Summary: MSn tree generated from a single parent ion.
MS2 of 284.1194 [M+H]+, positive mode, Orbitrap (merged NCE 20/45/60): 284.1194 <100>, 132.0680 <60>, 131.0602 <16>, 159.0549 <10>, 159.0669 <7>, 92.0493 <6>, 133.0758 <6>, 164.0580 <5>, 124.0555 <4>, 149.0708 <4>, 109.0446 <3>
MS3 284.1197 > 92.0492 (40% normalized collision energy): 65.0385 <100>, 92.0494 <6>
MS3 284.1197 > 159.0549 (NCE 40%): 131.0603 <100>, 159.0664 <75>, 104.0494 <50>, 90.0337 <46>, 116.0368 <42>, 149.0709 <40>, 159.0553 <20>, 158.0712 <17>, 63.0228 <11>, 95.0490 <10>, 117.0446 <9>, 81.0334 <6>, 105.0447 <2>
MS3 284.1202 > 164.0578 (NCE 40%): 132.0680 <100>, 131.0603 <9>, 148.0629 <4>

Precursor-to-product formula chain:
C16H15FN3O+ -(C10H9FN2O)-> C6H6N+
C16H15FN3O+ -(C7H8FN)-> C9H7N2O+
Formula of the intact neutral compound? C16H14FN3O. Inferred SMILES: Cc1ccc(F)cc1NC(=O)c1ccc2c(c1)ncn2C. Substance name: N-(5-fluoro-2-methylphenyl)-1-methyl-1H-1,3-benzodiazole-5-carboxamide.
